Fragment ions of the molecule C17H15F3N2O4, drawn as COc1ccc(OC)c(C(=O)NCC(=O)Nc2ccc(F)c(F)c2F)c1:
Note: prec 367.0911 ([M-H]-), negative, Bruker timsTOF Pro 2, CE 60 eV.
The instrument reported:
strong: 86.004 / 106.010 / 146.023 / 154.012 | medium: 113.999 / 118.029 / 126.016 / 134.005 / 134.037 | weak: 117.022 / 121.030 / 181.021
Collision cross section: 183.5
